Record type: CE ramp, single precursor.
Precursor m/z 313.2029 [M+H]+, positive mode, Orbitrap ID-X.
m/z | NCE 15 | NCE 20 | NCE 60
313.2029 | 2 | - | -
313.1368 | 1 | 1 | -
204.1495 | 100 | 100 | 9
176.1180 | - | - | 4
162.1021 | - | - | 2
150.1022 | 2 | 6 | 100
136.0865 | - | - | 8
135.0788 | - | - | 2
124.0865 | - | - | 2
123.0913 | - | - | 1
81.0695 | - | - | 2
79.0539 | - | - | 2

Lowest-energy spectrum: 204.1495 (C12H18N3+) on top. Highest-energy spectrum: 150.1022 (C8H12N3+) on top.
fragments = 204.1495 C12H18N3+, 150.1022 C8H12N3+
formula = C18H24N4O
smiles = CCc1cnc(N2CCCC(COc3ccnc(C)c3)C2)nc1
